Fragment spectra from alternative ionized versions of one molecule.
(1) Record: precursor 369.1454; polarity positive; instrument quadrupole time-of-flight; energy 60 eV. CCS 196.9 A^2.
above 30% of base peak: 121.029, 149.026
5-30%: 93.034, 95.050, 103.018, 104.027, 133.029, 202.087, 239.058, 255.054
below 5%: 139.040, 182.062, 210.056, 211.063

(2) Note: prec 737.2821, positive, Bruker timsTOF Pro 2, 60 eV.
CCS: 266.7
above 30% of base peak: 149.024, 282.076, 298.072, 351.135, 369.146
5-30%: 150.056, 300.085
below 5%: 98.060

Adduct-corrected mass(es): 368.1381 from 369.1454 as [M+H]+; 368.1374 from 737.2821 as [2M+H]+.
Which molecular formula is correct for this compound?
C20H20N2O5
For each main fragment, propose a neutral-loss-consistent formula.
from the [2M+H]+ precursor, 369.146 C20H21N2O5+, 351.135 C20H19N2O4+, 298.072 C16H12NO5+, 282.076 C16H12NO4+, 149.024 C8H5O3+
Give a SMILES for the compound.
COc1ccc(C(=O)N2CCCC2)cc1NC(=O)c1ccc(C(=O)O)cc1
